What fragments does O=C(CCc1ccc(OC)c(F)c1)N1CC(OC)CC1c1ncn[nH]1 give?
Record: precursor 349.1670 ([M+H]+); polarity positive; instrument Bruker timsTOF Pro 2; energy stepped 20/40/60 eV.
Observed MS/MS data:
68.0508 2 C4H6N+
70.0413 6 C2H4N3+
100.0768 12 C5H10NO+
120.0566 14
137.0829 14
139.0563 29 C8H8FO+
169.1091 100
349.1681 51 C17H22FN4O3+
CCS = 172.6
